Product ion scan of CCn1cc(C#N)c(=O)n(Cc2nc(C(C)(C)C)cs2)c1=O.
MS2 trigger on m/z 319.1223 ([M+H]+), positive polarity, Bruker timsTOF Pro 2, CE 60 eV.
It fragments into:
# mz, RelativeIntensity
77.040, 0.22
79.056, 0.32
81.071, 0.14
91.055, 0.24
93.070, 0.16
99.027, 1.00
113.042, 0.38
139.045, 0.30
